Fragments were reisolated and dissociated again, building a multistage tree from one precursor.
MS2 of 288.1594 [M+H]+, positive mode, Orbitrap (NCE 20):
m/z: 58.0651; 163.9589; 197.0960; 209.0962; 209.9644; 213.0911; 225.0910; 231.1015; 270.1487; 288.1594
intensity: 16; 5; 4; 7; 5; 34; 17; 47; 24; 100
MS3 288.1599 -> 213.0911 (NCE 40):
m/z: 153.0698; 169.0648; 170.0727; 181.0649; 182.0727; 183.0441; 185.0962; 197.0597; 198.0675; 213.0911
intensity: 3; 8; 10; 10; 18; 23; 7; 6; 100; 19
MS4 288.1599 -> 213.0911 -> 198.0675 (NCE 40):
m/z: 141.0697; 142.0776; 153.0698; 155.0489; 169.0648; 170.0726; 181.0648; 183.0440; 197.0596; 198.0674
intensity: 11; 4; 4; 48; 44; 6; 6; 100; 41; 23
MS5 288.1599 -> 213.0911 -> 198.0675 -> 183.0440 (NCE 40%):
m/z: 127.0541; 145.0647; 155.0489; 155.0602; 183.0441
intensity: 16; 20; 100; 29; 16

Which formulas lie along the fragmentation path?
C17H22NO3+ -(C3H9NO)-> C14H13O2+ -(CH3)-> C13H10O2+ -(CH3)-> C12H7O2+
1. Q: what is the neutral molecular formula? C17H21NO3
2. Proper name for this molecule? galanthamine
3. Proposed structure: COc1ccc2c3c1OC1CC(O)C=CC31CCN(C)C2
